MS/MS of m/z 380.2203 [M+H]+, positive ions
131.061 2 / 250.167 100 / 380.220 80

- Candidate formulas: C20H25N7O (+2.5 ppm), C15H31FN5O3P (-4.8 ppm), C19H32F3NOS (-7.0 ppm), C21H30FNO4 (-7.6 ppm); 41 CHNOPSFCl formulas within 10 ppm
- Anyone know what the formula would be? C20H25N7O
- Formula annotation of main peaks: 250.167 C12H20N5O+
- Propose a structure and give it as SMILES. CNC(=O)c1nc(C)c(C)c(N2CCC(NCc3cccc4cn[nH]c34)C2)n1
- Instrument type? Bruker timsTOF Pro 2
- CE: 20 eV
- Collision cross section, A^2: 192.5
